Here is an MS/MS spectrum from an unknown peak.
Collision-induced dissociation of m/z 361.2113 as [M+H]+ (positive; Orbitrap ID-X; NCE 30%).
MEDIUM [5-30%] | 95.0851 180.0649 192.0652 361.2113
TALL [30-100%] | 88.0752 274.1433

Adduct [M+H]+ -> M = 361.2113 - 1.0073 = 360.2040 Da
5 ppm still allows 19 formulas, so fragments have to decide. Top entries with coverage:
C15H29ClN6O2 -0.1 ppm, 100%
C18H30F2N2OS -1.9 ppm, 100%
C20H28N2O4 -2.5 ppm, 100%
Tied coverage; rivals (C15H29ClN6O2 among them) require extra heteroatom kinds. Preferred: C20H28N2O4, -2.5 ppm, RDBE 8.
Can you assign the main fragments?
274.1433 C16H20NO3+, loss of morpholine (C4H9NO)
192.0652 C10H10NO3+, loss of C10H19NO
180.0649 C9H10NO3+, loss of C11H19NO
95.0851 C7H11+, loss of C13H18N2O4
88.0752 C4H10NO+, loss of C16H19NO3
Each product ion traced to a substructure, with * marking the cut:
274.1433 *C1(CNC(=O)C2COc3ccccc3O2)CCCCC1
192.0652 *CNC(=O)C1COc2ccccc2O1
180.0649 *NC(=O)C1COc2ccccc2O1
95.0851 *CC1(*)CCCCC1
Assigned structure C(NC(=O)C1COc2ccccc2O1)C1(N2CCOCC2)CCCCC1; molecular formula C20H28N2O4.
